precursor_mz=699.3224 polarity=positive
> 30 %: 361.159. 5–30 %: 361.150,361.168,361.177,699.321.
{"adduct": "[2M+Na]+", "formula": "C17H26N2O3S", "instrument": "Bruker timsTOF Pro 2", "collision_energy": "20 eV", "ccs": "254.3"}
